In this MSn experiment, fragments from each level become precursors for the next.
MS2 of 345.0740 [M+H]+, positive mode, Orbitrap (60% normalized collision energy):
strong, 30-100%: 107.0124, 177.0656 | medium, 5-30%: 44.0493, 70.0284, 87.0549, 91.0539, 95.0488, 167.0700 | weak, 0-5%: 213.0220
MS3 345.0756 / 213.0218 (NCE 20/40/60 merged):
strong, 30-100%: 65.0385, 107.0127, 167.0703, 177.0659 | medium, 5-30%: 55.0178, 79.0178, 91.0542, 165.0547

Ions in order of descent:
C13H17N2O7S+, minus C4H8N2O3 gives C9H9O4S+
formula: C13H16N2O7S
smiles: NC(=O)CC(NS(=O)(=O)c1ccc2c(c1)OCCCO2)C(=O)O
